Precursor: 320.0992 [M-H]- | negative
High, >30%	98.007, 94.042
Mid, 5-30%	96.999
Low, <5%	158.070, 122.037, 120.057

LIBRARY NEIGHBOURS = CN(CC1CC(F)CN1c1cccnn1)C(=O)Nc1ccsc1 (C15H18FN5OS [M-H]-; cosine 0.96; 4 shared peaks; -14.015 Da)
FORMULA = C14H16FN5OS
FRAGMENTS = 120.057 C6H6N3-; 98.007 C4H4NS-; 96.999 C4H3NS-
RDBE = 9
NAME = 3-{[(2S,4S)-4-fluoro-1-(pyridazin-3-yl)pyrrolidin-2-yl]methyl}-1-(thiophen-3-yl)urea
SMILES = O=C(NCC1CC(F)CN1c1cccnn1)Nc1ccsc1
INSTRUMENT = Bruker timsTOF Pro 2
COLLISION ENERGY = 40 eV
CCS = 175.0
